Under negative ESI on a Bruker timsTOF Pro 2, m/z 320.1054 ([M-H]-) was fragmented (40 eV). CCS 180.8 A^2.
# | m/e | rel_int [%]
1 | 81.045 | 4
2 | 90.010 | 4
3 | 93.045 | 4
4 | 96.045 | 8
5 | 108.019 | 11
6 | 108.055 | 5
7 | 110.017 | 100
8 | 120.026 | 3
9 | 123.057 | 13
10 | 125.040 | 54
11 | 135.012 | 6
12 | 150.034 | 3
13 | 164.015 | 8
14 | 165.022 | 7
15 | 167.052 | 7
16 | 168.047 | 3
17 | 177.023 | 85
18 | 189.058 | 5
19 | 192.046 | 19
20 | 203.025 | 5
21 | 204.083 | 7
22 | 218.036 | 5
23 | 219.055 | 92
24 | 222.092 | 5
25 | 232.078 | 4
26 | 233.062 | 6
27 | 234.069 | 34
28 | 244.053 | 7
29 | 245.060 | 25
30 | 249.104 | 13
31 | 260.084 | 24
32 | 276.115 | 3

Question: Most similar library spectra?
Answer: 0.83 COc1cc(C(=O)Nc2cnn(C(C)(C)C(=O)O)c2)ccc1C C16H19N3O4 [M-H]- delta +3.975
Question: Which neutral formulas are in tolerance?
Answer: C15H16FN3O4 (+0.6 ppm), C12H21Cl2N5O (+1.1 ppm), C12H23ClF3NOS (-4.4 ppm), C13H21F2N3S2 (-5.7 ppm), C13H16ClN7O (+6.8 ppm); 52 CHNOPSFCl formulas within 10 ppm
Question: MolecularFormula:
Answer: C15H16FN3O4
Question: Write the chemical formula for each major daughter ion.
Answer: 260.084 C13H11FN3O2-; 234.069 C11H9FN3O2-; 125.040 C7H6FO-
Question: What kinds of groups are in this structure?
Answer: carboxylic acid, amide, methoxy, benzene ring, pyrazole, aryl fluoride
Question: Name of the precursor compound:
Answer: 2-[4-(4-fluoro-3-methoxybenzamido)-1H-pyrazol-1-yl]-2-methylpropanoic acid
Question: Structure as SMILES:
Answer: COc1cc(C(=O)Nc2cnn(C(C)(C)C(=O)O)c2)ccc1F
